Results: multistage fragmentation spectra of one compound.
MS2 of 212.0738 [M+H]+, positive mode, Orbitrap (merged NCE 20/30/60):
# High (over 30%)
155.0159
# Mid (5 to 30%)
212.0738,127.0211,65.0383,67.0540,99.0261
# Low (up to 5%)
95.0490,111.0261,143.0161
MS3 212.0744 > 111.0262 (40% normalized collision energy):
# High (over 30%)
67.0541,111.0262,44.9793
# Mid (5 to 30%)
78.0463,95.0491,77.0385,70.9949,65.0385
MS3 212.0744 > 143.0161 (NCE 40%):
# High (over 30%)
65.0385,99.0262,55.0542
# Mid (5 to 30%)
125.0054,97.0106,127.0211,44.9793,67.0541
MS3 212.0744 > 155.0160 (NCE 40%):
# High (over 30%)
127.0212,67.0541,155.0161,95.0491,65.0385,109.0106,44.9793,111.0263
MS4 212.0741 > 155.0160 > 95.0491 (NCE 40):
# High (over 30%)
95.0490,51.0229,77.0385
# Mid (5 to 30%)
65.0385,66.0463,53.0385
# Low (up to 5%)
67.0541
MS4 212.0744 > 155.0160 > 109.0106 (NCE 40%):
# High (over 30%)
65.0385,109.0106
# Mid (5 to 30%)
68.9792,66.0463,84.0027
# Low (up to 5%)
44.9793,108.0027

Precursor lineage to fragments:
C10H14NO2S+ -(C4H7NO2)-> C6H7S+
C10H14NO2S+ -(C4H7N)-> C6H7O2S+
C10H14NO2S+ -(C3H7N)-> C7H7O2S+ -(COS)-> C6H7O+
C10H14NO2S+ -(C3H7N)-> C7H7O2S+ -(CH2O2)-> C6H5S+
formula	C10H13NO2S
name	5-Isopropyl-5,6-dihydro-4H-thieno[2,3-c]pyrrole-2-carboxylic acid
smiles	CC(C)N1Cc2cc(C(=O)O)sc2C1
